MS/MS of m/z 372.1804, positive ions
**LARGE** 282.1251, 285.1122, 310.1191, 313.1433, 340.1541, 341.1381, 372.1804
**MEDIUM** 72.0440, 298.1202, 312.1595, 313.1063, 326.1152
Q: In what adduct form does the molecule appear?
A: [M+H]+
Q: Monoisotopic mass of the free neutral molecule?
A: 371.1733
Q: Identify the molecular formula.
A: C21H25NO5
Q: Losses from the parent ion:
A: CH5N (methylamine) to 341.1381
Q: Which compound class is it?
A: Hydrocarbon derivatives > Tropones
Q: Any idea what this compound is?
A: Demecolcine
Q: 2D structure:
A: CNC1CCc2cc(OC)c(OC)c(OC)c2-c2ccc(OC)c(=O)cc21
Q: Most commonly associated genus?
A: Colchicum
Q: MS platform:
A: Orbitrap ID-X
Q: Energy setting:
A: 30% (normalized)
